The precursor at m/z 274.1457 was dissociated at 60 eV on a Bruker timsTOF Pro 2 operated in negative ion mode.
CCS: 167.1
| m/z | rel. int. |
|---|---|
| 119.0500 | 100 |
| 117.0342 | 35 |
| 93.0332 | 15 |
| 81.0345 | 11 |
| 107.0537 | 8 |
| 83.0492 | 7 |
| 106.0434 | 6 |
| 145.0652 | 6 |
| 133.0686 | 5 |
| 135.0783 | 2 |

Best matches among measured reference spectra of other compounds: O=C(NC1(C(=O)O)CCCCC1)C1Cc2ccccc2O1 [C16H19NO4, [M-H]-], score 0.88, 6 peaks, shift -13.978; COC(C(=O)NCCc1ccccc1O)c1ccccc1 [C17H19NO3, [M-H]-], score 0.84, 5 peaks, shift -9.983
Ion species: [M-H]-
What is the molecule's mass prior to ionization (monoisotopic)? 275.1521
Elemental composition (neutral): C16H21NO3
Ion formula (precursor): C16H20NO3-
Which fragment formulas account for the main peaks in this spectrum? 145.0652 C10H9O-; 119.0500 C8H7O-; 117.0342 C8H5O-; 106.0434 C7H6O-; 93.0332 C6H5O-; 83.0492 C5H7O-; 81.0345 C5H5O-
Proposed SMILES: CC(NC(=O)C1(O)CCCC1)C1COc2ccccc21
What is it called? N-[1-(2,3-dihydro-1-benzofuran-3-yl)ethyl]-1-hydroxycyclopentane-1-carboxamide
